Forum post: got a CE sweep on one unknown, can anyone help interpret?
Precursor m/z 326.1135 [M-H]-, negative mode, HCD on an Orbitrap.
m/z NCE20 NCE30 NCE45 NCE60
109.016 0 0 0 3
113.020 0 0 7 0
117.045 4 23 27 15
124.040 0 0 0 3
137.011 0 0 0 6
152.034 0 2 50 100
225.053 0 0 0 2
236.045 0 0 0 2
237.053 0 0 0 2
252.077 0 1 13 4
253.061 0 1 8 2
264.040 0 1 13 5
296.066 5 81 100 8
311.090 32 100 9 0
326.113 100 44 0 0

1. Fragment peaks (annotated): 311.090 C16H13N3O4-, 296.066 C15H10N3O4-, 252.077 C14H10N3O2-, 117.045 C7H5N2-
2. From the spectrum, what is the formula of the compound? C17H17N3O4
3. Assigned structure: COc1cc(NC(=O)c2n[nH]c3ccccc23)cc(OC)c1OC
